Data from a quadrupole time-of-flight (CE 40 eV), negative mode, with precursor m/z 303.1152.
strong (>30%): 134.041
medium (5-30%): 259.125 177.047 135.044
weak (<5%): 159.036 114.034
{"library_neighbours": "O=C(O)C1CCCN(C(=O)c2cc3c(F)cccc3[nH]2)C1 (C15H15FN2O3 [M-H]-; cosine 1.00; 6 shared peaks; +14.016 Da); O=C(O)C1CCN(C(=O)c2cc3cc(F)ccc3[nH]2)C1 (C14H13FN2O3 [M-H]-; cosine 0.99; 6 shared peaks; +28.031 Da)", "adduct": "[M-H]-", "neutral_mass": "304.1223", "formula": "C16H17FN2O3", "fragments": "259.125 C15H16FN2O-; 177.047 C9H6FN2O-; 134.041 C8H5FN-", "smiles": "CC1CCC(C(=O)O)CN1C(=O)c1cc2cc(F)ccc2[nH]1"}
